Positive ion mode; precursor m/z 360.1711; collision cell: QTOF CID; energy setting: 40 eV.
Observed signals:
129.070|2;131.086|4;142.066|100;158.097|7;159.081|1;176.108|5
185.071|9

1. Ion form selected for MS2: [M+H]+
2. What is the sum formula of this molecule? C22H21N3O2
3. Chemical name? N-[(quinolin-8-yl)methyl]-3H-spiro[2-benzofuran-1,3'-pyrrolidine]-1'-carboxamide
4. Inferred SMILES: O=C(NCc1cccc2cccnc12)N1CCC2(C1)OCc1ccccc12
